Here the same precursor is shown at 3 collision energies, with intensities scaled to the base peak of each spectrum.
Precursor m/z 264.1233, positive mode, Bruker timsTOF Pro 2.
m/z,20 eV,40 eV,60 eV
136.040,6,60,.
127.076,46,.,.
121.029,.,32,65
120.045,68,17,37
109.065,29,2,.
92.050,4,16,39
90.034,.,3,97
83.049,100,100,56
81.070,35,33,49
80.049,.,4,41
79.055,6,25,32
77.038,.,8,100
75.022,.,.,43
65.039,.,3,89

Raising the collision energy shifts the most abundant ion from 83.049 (C5H7O+) to 77.038 (C6H5+).
So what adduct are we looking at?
[M+H]+
Suggest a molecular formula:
C14H17NO4
Deduced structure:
C1CC(CCC(=O)Nc2cccc(C(=O)O)c2)CO1
